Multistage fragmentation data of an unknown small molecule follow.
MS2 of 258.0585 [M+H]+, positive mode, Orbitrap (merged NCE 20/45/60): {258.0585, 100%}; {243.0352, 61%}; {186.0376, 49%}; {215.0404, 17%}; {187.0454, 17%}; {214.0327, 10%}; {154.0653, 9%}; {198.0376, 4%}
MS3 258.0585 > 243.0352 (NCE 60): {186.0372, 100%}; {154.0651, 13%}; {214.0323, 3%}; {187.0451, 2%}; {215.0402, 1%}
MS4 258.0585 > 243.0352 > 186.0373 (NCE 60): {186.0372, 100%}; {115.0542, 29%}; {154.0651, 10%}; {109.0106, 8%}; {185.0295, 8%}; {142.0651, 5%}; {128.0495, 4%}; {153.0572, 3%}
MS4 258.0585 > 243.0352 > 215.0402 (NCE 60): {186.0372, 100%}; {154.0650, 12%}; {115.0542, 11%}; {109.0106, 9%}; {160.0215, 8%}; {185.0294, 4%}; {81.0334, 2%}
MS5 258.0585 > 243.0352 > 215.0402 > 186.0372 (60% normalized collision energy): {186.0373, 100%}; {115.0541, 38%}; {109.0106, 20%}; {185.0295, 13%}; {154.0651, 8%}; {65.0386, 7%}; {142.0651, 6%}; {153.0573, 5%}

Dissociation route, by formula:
C14H12NO2S+ -(CH3)-> C13H9NO2S+ -(CO)-> C12H9NOS+ -(CHO)-> C11H8NS+
Question: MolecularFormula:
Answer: C14H11NO2S
Question: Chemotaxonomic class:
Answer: Benzenoids > Phenols > Methoxyphenols
Question: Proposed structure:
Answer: c1(O)ccc(-c2nc3ccccc3s2)cc1OC
